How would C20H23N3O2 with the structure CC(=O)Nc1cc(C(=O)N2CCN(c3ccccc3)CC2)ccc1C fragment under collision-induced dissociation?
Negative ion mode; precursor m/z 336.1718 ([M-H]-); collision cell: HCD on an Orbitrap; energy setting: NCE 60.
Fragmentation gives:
118.066=1.00 175.087=0.56 148.076=0.24 225.103=0.15 92.050=0.14 116.050=0.11 106.066=0.11 41.998=0.08
134.061=0.03 294.161=0.03 187.087=0.02 173.071=0.02
